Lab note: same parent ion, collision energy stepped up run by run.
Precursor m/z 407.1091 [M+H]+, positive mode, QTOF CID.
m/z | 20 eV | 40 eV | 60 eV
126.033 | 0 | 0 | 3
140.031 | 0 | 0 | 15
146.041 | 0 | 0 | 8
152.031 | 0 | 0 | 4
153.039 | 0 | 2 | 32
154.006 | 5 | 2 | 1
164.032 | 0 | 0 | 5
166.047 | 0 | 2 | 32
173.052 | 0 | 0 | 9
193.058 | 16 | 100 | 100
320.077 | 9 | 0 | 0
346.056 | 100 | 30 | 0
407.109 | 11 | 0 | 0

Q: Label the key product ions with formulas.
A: 346.056 C17H11ClF2N3O+
Q: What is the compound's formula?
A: C19H17ClF2N4O2
Q: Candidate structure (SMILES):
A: O=C(NCCO)c1ccc(NCc2ccn(-c3ccc(F)cc3F)n2)cc1Cl
